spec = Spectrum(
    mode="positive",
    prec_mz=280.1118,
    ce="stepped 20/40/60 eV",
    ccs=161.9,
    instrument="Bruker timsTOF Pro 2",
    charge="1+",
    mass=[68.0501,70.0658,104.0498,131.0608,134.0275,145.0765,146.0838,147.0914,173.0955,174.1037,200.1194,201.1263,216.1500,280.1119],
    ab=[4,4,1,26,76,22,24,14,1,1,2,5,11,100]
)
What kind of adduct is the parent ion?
[M+H]+
Major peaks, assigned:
146.0838 C9H10N2+; 134.0275 C4H8NO2S+; 131.0608 C8H7N2+
Peak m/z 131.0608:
C8H7N2+
Notable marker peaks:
70.0658 = pyrrolinium (proline/pyrrolidine immonium)
Assigned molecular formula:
C13H17N3O2S
What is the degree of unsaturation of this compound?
7
Which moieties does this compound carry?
sulfonamide, benzene ring, pyrrolidine, imidazole
Can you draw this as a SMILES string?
Cc1cc2ncn(S(=O)(=O)N3CCCC3)c2cc1C
